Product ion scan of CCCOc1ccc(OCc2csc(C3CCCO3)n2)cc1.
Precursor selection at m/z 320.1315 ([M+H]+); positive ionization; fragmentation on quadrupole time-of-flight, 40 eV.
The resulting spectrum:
m/z:70.995, I:2 | m/z:71.049, I:100 | m/z:98.006, I:3 | m/z:123.044, I:3 | m/z:138.037, I:4 | m/z:150.037, I:13 | m/z:168.048, I:22 | m/z:258.059, I:6 | m/z:259.065, I:3 | m/z:260.072, I:3
Ion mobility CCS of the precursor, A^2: 179.5
